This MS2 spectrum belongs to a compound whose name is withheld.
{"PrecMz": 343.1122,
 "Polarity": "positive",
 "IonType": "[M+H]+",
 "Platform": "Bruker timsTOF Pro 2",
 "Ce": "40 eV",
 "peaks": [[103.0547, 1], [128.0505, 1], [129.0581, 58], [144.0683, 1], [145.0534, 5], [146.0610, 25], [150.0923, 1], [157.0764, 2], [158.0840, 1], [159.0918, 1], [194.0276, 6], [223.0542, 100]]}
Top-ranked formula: C18H18N2O3S. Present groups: alcohol; sulfonamide; benzene ring; pyridine. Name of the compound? N-(2-hydroxy-1-phenylethyl)-N-methylisoquinoline-5-sulfonamide. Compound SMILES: CN(C(CO)c1ccccc1)S(=O)(=O)c1cccc2cnccc12.
